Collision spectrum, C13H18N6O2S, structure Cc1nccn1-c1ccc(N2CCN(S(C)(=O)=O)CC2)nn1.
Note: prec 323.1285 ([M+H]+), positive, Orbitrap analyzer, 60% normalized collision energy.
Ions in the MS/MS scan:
Dominant, over 30% | 134.0709 [C7H8N3+]
Intermediate, 5 to 30% | 56.0493 [C3H6N+] / 83.0601 [C4H7N2+] / 135.0787 [C7H9N3+] / 188.0929 [C9H10N5+] / 202.1086 [C10H12N5+] / 243.1352 [C12H15N6+]
Minor, up to 5% | 119.0601 [C7H7N2+] / 120.0553 [C6H6N3+] / 122.0709 [C6H8N3+] / 216.1243 [C11H14N5+] / 323.1283 [C13H19N6O2S+]
